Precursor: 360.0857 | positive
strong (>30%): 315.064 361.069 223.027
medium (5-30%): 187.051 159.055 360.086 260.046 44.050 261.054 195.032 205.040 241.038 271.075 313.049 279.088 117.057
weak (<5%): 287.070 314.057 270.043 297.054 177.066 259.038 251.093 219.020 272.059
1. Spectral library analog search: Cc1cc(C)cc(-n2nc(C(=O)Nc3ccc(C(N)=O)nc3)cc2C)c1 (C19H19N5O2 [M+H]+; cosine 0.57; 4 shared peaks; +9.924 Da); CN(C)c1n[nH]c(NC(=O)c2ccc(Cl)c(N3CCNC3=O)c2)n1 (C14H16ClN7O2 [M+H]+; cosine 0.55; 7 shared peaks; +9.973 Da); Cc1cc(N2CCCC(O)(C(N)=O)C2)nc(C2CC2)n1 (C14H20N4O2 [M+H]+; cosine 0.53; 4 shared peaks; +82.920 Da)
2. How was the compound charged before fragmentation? [M+H]+
3. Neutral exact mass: 359.0785
4. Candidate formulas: C16H14ClN5O3 (-0.3 ppm), C12H19ClFNO8 (+0.3 ppm), C10H19Cl2F4N3O2 (-1.7 ppm), C17H9N7O3 (+4.8 ppm); 56 CHNOPSFCl formulas within 5 ppm
5. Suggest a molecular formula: C16H14ClN5O3
6. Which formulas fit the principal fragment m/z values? 315.064 C15H12ClN4O2+; 260.046 C15H6N3O2+; 223.027 C10H8ClN2O2+; 187.051 C10H7N2O2+; 159.055 C9H7N2O+
7. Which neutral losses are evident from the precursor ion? CH3NO (formamide (or NH3 + CO)) to 315.064
8. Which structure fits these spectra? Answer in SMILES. NC(=O)c1ccc(NC(=O)c2ccc(Cl)c(N3CCNC3=O)c2)cn1
9. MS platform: Orbitrap ID-X
10. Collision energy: merged NCE 20/30/60
